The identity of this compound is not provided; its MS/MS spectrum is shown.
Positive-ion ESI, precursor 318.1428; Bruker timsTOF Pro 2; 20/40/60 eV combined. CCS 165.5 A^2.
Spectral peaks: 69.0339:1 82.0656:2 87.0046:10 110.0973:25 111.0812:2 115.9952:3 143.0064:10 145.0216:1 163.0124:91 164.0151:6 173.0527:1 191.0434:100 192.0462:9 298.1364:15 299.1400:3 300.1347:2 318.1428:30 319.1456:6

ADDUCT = [M+H]+
PRECURSOR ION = C14H19F3N3O2+
FORMULA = C14H18F3N3O2
SMILES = O1CCC2C1CCCN2C(=O)c1cn(CC)nc1C(F)(F)F
